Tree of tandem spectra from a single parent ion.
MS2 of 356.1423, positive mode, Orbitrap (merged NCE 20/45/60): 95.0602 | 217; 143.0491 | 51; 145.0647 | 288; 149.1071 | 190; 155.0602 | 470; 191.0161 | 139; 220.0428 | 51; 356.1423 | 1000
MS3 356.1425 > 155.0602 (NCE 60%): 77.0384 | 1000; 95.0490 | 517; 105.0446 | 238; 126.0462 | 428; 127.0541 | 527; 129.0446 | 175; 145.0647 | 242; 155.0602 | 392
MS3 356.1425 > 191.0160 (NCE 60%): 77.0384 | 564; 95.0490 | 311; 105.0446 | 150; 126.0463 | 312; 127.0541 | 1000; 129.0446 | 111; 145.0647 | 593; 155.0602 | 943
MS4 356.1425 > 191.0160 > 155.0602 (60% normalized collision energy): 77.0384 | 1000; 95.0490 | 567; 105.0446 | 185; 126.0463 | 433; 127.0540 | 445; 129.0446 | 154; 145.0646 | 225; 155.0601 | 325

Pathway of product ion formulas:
C19H22N3O2S+ -(C9H15N3)-> C10H7O2S+
- Precursor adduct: [M+H]+
- Deduce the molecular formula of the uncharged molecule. C19H21N3O2S
- Annotation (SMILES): c12ccccc1cccc2S(=O)(=O)N1CCCC(c2cnn(C)c2)C1
